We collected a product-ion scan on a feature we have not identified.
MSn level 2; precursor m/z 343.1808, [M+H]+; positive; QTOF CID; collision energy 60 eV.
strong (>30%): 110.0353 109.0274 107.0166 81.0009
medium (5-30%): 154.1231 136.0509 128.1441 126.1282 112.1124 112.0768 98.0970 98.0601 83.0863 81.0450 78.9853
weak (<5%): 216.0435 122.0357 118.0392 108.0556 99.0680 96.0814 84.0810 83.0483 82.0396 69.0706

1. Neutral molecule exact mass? 342.1726
2. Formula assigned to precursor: C15H27N4O3S+
3. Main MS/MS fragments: 110.0353 C4H4N3O+, 107.0166 C3H7O2S+, 81.0009 CH5O2S+
4. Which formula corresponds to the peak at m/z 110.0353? C4H4N3O+
5. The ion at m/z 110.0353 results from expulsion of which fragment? C11H23NO2S
6. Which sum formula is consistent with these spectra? C15H26N4O3S
7. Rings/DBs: 5
8. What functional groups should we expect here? urea, pyrazole
9. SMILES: CC1CCN(C(=O)Nc2ccn(CCS(C)(=O)=O)n2)CC(C)C1
